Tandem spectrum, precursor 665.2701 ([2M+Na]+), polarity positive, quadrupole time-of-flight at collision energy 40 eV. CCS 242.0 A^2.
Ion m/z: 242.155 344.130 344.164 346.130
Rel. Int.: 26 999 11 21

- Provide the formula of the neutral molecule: C17H23NO3S
- Calc. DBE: 7
